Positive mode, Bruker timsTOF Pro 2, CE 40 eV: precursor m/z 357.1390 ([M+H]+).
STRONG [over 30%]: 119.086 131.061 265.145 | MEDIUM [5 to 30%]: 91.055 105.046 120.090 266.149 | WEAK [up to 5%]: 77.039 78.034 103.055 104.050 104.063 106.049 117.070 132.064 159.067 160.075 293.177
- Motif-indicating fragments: 91.055 = benzyl/tropylium
- Formula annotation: C18H20N4O2S
- Which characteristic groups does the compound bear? benzene ring; pyridine
- Canonical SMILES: CCn1c(-c2ccccn2)nnc1S(=O)(=O)Cc1cc(C)cc(C)c1
